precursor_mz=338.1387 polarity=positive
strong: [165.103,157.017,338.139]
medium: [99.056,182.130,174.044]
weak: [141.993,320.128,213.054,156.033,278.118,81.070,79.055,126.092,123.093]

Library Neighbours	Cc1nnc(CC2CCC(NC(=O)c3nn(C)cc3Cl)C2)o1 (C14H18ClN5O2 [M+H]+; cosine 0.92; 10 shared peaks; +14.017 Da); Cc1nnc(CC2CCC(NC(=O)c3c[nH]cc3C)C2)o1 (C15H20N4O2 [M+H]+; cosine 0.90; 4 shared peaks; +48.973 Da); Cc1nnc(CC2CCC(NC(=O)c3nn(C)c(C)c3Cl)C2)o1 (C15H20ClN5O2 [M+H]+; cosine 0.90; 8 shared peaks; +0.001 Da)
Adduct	[M+H]+
Formula	C15H20ClN5O2
Fragments	182.130 C9H16N3O+, 174.044 C6H9ClN3O+, 165.103 C9H13N2O+, 157.017 C6H6ClN2O+, 99.056 C4H7N2O+
Smiles	CCc1n[nH]c(C(=O)NC2CCC(Cc3nnc(C)o3)C2)c1Cl
Name	4-chloro-3-ethyl-N-[(1S,3R)-3-[(5-methyl-1,3,4-oxadiazol-2-yl)methyl]cyclopentyl]-1H-pyrazole-5-carboxamide
Instrument	Bruker timsTOF Pro 2
Collision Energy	20/40/60 eV combined
Ccs	176.5
